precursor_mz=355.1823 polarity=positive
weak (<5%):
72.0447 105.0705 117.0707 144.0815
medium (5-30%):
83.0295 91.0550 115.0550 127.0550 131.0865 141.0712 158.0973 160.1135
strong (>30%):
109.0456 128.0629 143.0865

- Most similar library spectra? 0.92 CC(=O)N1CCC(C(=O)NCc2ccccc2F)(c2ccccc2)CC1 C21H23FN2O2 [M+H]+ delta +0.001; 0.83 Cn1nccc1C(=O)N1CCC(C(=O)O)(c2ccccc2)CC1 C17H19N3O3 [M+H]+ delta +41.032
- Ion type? [M+H]+
- Possible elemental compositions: C12H26N4O8 (-0.1 ppm), C21H23FN2O2 (+1.9 ppm), C13H30N4O3S2 (-2.6 ppm), C16H23F5N2O (+5.6 ppm), C14H28F2N4S2 (+7.6 ppm); 52 CHNOPSFCl formulas within 10 ppm
- Which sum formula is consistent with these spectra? C21H23FN2O2
- Main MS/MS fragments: 109.0456 C7H6F+, 72.0447 C3H6NO+
- What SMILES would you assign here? CC(=O)N1CCC(C(=O)NCc2ccc(F)cc2)(c2ccccc2)CC1
- MS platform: Bruker timsTOF Pro 2
- CE: 60 eV
- CCS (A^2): 182.8
